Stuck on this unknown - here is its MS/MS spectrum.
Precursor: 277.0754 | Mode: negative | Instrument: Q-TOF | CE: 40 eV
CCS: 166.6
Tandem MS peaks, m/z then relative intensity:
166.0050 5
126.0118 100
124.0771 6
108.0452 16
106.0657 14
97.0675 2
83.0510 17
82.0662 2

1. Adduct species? [M-H]-
2. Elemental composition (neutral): C14H15ClN2O2
3. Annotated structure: Cc1noc(C)c1CCC(=O)Nc1ccc(Cl)cc1
